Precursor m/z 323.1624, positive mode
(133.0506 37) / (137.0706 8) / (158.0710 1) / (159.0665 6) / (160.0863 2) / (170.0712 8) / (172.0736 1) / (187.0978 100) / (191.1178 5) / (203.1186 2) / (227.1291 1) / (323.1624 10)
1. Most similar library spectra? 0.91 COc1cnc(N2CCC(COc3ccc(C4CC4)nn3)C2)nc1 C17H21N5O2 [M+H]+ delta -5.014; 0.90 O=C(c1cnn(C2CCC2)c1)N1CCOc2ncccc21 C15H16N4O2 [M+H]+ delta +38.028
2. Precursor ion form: [M+H]+
3. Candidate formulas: C16H22F4O2 (-1.5 ppm), C14H27O6P (+1.9 ppm), C17H18N6O (+2.8 ppm), C16H23ClN4O (-2.8 ppm); 20 CHNOPSFCl formulas within 5 ppm
4. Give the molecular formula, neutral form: C17H18N6O
5. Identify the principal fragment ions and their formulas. 191.1178 C11H15N2O+; 187.0978 C10H11N4+; 170.0712 C10H8N3+; 159.0665 C8H7N4+; 137.0706 C7H9N2O+; 133.0506 C6H5N4+
6. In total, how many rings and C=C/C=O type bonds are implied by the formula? 12
7. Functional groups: nitrile, pyrrolidine
8. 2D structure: N#Cc1nccnc1N1CCC(COc2ccc(C3CC3)nn2)C1
9. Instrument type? Orbitrap ID-X
10. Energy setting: NCE 30
